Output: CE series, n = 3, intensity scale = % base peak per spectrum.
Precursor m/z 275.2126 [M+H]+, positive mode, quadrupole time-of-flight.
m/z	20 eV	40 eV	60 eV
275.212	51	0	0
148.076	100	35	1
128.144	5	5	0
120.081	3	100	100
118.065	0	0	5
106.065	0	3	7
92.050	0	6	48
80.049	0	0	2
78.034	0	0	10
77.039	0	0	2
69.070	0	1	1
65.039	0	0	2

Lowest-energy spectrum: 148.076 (C9H10NO+) on top. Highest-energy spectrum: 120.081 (C8H10N+) on top.
Fragments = 148.076 C9H10NO+, 120.081 C8H10N+, 92.050 C6H6N+, 78.034 C5H4N+
Formula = C17H26N2O
Smiles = CC(C)C1CCCCN1C(=O)CCCc1ccccn1
